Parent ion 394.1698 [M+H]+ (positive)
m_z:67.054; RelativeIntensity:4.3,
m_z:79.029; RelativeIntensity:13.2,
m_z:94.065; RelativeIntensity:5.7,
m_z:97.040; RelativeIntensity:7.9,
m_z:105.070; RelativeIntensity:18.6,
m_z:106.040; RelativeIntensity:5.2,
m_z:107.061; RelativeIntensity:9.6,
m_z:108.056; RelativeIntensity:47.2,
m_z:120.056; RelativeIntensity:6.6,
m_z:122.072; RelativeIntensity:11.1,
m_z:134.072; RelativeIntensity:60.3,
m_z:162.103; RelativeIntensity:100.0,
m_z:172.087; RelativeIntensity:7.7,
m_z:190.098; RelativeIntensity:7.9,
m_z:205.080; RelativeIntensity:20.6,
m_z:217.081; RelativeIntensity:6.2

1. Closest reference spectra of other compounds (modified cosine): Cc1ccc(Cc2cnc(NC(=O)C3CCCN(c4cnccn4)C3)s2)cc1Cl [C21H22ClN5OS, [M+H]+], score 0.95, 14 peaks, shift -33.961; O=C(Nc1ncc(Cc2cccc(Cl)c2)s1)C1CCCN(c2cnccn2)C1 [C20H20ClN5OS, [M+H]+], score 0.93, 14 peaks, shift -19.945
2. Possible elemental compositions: C21H23N5OS (+0.5 ppm), C23H21F2N3O (-7.0 ppm), C18H19N9O2 (-9.3 ppm); 102 CHNOPSFCl formulas within 10 ppm
3. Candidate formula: C21H23N5OS
4. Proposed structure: n1ccncc1N1CCCC(C(=O)Nc2ncc(Cc3ccccc3C)s2)C1
5. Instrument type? Bruker timsTOF Pro 2
6. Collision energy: 60 eV
7. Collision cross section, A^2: 193.8
